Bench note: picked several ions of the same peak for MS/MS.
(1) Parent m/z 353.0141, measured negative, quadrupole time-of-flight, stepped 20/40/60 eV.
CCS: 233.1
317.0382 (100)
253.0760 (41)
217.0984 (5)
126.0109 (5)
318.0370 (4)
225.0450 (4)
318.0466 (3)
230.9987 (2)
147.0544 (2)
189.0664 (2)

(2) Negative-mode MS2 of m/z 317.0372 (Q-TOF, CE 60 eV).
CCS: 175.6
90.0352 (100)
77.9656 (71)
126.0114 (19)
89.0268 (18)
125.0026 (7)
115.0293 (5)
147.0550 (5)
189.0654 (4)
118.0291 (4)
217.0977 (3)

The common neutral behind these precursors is 318.0447 from 353.0141 as [M+Cl]-, 318.0445 from 317.0372 as [M-H]-.
1. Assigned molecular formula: C12H15ClN2O4S
2. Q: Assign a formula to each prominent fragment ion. from the [M-H]- precursor, 126.0114 C6H5ClN-; 118.0291 C7H4NO-; 90.0352 C6H4N-; 77.9656 NO2S-
3. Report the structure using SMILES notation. CC1(O)CCN(C(=O)c2ccc(S(N)(=O)=O)c(Cl)c2)C1
